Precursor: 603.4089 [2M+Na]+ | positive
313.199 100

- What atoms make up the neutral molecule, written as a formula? C16H26N4O
- Instrument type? Bruker timsTOF Pro 2
- Collision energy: 20/40/60 eV combined
